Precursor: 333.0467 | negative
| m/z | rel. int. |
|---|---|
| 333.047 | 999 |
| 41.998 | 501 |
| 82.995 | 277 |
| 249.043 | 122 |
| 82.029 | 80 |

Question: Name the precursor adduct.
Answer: [M-H]-
Question: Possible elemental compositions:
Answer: C16H15ClN2O2S (-0.9 ppm), C18H16Cl2O2 (+3.7 ppm), C8H14Cl2F2N6O2 (+4.9 ppm); 51 CHNOPSFCl formulas within 5 ppm
Question: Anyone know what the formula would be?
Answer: C16H15ClN2O2S
Question: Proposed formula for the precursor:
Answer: C16H14ClN2O2S-
Question: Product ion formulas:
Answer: 249.043 C12H10ClN2O2-; 82.995 C4H3S-; 82.029 C4H4NO-; 41.998 CNO-
Question: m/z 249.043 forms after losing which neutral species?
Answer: C4H4S
Question: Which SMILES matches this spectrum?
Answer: O=C(NCC1CC(=O)N(c2ccc(Cl)cc2)C1)c1cccs1
Question: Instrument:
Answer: Orbitrap ID-X
Question: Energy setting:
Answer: 20% (normalized)
